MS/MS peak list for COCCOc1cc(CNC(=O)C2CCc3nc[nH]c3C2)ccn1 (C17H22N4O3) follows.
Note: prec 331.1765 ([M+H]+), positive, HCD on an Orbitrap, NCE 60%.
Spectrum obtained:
59.0489 26 C3H7O+
94.0648 17 C6H8N+
104.0491 12 C7H6N+
108.0442 10 C6H6NO+
121.0757 100 C7H9N2+
125.0706 21 C6H9N2O+
149.0706 38 C8H9N2O+
179.1178 5 C10H15N2O+
